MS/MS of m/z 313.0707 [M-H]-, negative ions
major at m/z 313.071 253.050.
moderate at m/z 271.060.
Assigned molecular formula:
C17H14O6
Which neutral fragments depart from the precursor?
C2H2O (ketene) to 271.060; C2H4O2 (acetic acid) to 253.050
Chemotaxonomic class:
Phenylpropanoids and polyketides > Flavonoids
Classify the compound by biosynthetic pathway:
Shikimates and Phenylpropanoids / Flavonoids / Dihydroflavonols
Tentative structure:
CC(=O)OC1C(=O)c2c(O)cc(O)cc2OC1c1ccccc1
Which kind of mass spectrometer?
Orbitrap ID-X
Collision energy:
NCE 20
